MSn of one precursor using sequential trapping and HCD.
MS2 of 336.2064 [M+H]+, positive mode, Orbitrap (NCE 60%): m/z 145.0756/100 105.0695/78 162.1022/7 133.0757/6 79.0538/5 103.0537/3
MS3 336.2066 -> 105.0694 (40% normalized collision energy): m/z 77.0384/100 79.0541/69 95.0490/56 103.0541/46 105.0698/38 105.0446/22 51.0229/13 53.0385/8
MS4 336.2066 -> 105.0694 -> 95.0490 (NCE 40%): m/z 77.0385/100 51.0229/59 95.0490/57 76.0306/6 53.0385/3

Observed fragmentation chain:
C21H26N3O+ -(C13H17N3O)-> C8H9+
- Give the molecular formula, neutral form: C21H25N3O
- SMILES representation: CC(C)C(=O)NCCc1nc2ccccc2n1C(C)c1ccccc1
